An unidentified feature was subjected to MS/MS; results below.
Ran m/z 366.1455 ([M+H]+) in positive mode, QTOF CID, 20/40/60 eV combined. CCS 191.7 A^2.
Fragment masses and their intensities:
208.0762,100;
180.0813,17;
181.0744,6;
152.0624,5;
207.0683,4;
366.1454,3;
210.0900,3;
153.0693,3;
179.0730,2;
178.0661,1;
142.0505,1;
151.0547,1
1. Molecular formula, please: C20H19N3O4
2. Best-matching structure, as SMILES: O=C(CN1CCOCC1=O)NC(c1cccnc1)c1cc2ccccc2o1
